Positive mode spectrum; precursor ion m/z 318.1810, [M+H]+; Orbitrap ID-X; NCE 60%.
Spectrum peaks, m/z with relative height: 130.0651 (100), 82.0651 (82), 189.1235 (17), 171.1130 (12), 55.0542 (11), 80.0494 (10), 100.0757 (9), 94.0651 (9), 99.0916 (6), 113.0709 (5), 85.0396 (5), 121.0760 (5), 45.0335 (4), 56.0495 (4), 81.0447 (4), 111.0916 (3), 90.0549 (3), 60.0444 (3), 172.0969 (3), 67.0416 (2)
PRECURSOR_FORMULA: C17H24N3O3+. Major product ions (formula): 189.1235 C8H17N2O3+; 130.0651 C9H8N+; 82.0651 C5H8N+. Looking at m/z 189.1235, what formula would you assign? C8H17N2O3+. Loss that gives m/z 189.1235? C9H7N. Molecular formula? C17H23N3O3. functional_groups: amide, alcohol, methoxy, tertiary amine, benzene ring, indole, pyrrolidine. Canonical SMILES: COCC(=O)NC1CC(CO)N(Cc2c[nH]c3ccccc23)C1.
